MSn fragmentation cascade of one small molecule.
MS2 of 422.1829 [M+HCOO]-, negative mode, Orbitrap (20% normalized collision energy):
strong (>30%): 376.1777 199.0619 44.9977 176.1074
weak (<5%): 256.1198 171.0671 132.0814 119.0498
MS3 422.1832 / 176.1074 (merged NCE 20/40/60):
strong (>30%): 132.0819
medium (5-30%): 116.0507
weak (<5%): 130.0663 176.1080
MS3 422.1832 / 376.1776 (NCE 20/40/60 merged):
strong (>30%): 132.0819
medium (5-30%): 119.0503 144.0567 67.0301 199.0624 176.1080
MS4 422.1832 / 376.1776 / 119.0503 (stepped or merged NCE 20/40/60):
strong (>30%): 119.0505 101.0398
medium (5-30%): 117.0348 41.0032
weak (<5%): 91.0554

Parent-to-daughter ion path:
C22H24N5O4-, minus C11H10N4O3 gives C11H14NO-
C22H24N5O4-, minus CH2O2 gives C21H22N5O2-, minus C13H15N5O gives C8H7O-
formula: C21H23N5O2
smiles: CC1CN(C(=O)NCc2ccc(-n3ccnc3)nc2)CC(c2ccccc2)O1
